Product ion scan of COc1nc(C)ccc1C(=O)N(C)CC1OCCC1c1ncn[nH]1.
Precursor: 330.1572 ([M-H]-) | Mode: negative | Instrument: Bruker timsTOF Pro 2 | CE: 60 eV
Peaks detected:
92.0508:89[C6H6N-] 94.0403:13[C4H4N3-] 107.0374:20 107.0498:43[C7H7O-] 119.0365:18 120.0569:100[C6H6N3-] 122.0750:14 135.0680:12[C6H7N4-]
CCS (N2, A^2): 176.4
